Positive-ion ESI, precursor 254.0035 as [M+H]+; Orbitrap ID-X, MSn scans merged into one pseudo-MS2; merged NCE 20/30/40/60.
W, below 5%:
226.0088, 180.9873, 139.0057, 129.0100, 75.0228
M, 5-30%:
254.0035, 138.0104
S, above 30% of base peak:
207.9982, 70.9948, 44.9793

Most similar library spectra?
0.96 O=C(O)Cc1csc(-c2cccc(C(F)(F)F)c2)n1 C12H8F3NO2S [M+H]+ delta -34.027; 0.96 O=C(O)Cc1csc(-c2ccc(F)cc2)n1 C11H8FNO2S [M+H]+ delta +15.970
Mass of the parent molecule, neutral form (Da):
252.9964
Suggest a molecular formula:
C11H8ClNO2S
Major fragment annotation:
207.9982 C10H7ClNS+
Tentative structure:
O=C(O)Cc1csc(-c2cccc(Cl)c2)n1
